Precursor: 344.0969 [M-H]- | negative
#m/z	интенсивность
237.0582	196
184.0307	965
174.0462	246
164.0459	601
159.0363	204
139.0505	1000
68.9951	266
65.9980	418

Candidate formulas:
C12H25Cl2N3O2S (-0.8 ppm), C16H13F2N5O2 (+1.3 ppm), C12H18F3NO7 (+1.9 ppm), C20H21Cl2N (-2.7 ppm), C14H18F2N3O3P (-3.5 ppm); 34 CHNOPSFCl formulas within 5 ppm
What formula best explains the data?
C16H13F2N5O2
Structural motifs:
ester, methoxy, aniline nitrogen, benzene ring, pyrazole, pyrimidine, aryl fluoride
Give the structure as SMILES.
COC(=O)c1cnn(-c2cc(Nc3c(F)cccc3F)ncn2)c1C
Instrument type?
Orbitrap ID-X
Which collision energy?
NCE 60%
